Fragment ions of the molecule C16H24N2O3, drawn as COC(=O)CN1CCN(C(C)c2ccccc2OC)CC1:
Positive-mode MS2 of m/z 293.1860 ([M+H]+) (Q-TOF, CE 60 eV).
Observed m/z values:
above 30% of base peak | 77.039 [C6H5+], 79.055 [C6H7+], 103.055 [C8H7+], 105.071 [C8H9+]
5-30% | 91.055 [C7H7+], 99.092 [C5H11N2+], 120.058 [C8H8O+], 135.081 [C9H11O+]
below 5% | 84.069 [C4H8N2+], 119.050 [C8H7O+]
